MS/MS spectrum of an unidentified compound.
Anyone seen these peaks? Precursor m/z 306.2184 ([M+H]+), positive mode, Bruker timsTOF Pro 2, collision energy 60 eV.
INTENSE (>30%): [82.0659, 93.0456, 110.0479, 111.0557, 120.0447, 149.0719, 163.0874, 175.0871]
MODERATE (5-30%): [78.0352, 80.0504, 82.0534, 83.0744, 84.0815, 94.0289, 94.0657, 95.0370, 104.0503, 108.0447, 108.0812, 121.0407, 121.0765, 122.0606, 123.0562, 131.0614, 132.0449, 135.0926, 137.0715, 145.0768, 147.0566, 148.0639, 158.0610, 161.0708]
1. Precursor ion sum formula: C17H28N3O2+
2. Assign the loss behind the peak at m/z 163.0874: C8H17NO
3. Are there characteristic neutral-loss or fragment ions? 84.0815 = tetrahydropyridinium (piperidine type)
4. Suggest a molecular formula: C17H27N3O2
5. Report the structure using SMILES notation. CCOc1ncccc1NC1CCN(C(=O)C(C)(C)C)CC1
